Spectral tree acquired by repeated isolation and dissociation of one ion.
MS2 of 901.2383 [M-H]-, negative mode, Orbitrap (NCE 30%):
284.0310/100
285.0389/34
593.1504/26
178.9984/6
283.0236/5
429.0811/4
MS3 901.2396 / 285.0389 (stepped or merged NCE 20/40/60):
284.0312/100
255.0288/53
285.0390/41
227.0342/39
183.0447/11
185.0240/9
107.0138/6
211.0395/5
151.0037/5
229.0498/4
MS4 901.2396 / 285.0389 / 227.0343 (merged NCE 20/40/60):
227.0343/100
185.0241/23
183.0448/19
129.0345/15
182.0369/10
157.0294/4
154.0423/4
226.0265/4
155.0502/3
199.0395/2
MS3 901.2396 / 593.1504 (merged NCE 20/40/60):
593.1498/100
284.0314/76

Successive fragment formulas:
C42H45O22-, minus C15H16O7 gives C27H29O15-
What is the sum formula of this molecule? C42H46O22. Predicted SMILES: CC1OC(OC2C(Oc3c(-c4ccc(O)cc4)oc4cc(OC5OC(CO)C(O)C(O)C5OC(=O)C=Cc5ccc(O)cc5)cc(O)c4c3=O)OC(CO)C(O)C2O)C(O)C(O)C1O.
